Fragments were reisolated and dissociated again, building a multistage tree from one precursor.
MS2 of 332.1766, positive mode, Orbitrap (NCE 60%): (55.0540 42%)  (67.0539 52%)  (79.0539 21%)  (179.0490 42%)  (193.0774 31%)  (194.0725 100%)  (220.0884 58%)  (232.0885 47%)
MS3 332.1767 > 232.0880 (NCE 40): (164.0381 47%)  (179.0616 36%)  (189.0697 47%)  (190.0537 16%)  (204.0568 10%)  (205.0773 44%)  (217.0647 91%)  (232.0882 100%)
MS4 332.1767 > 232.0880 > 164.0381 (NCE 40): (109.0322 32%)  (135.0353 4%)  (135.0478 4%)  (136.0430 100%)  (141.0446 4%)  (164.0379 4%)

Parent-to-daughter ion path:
C18H23FN3O2+ -(C6H12O)-> C12H11FN3O+ -(C4H6N)-> C8H5FN2O+
Question: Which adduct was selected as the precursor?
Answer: [M+H]+
Question: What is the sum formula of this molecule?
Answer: C18H22FN3O2
Question: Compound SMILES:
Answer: C1(Nc2ncnc3c(F)c(OC)ccc23)CCOC2(CCCC2)C1
